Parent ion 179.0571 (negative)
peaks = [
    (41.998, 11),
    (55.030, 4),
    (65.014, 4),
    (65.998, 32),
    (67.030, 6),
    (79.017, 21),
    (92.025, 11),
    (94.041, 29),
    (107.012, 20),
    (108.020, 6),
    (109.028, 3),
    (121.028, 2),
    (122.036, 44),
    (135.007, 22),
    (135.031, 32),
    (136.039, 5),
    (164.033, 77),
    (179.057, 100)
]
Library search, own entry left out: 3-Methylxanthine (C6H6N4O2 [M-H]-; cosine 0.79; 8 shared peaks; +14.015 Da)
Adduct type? [M-H]-
Which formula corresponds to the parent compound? C7H8N4O2
Assign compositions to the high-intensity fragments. 164.033 C6H4N4O2-; 136.039 C5H4N4O-; 135.031 C5H3N4O-; 135.007 C5HN3O2-; 41.998 CNO-
Telltale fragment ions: 41.998 = cyanate
What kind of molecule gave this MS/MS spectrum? Imidazopyrimidines / Purines and purine derivatives
Where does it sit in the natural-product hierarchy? Alkaloids / Pseudoalkaloids
Output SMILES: [nH]1cnc2c1c(=O)n(C)c(=O)n2C
What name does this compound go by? theophylline
It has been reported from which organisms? Paullinia cupana, Ilex paraguariensis, Theobroma cacao, among others
Instrument: Orbitrap ID-X, MSn scans merged into one pseudo-MS2
Which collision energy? merged NCE 20/40/45/60
